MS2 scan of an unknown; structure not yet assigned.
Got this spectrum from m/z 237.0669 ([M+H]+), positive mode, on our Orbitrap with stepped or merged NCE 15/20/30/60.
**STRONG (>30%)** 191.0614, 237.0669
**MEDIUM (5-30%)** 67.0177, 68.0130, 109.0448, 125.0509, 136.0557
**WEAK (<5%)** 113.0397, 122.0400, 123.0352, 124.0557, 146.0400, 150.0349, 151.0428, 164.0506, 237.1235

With [M+H]+ as the ion type, we get M = 237.0669 - 1.0073 = 236.0596.
The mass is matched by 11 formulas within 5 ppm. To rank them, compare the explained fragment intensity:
C11H9FN2O3 -0.4 ppm, 100%
C6H10ClFN6O +3.2 ppm, 19%
C9H11F3N2S +0.5 ppm, 17%
C14H8N2O2 +4.4 ppm, 14%
C12H13O3P -2.6 ppm, 10%
Alternative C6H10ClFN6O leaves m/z 191.0614 unexplained; C11H9FN2O3 annotates it as C10H8FN2O+.
C11H9FN2O3 was retained as the molecular formula: -0.4 ppm, RDBE 8, best fragment agreement.
What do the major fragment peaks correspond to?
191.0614 C10H8FN2O+, loss of formic acid (or H2O + CO) (CH2O2)
109.0448 C7H6F+, loss of C4H4N2O3; fluorobenzyl
68.0130 C3H2NO+, loss of C8H8FNO2
Matched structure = 2-[1-(4-fluorophenyl)-5-oxo-2,5-dihydro-1H-pyrazol-3-yl]acetic acid, C11H9FN2O3, O=C(O)Cc1cc(=O)n(-c2ccc(F)cc2)[nH]1
